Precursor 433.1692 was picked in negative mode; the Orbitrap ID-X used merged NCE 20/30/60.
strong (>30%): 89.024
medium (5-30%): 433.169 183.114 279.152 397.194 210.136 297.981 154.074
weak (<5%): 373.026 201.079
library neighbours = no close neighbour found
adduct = [M+Cl]-
candidate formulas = C18H36ClFN2S2 (+1.4 ppm), C23H27FN2O3 (-1.9 ppm), C13H31ClN8O2S (+4.7 ppm); 42 CHNOPSFCl formulas within 5 ppm
formula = C23H27FN2O3
fragments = 397.194 C23H26FN2O3-; 210.136 C11H18N2O2-
rdbe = 11
groups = amide, alcohol, benzene ring, piperidine, aryl fluoride
smiles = CC(O)(CNC(=O)C1CCCN(C(=O)Cc2ccccc2)C1)c1ccc(F)cc1
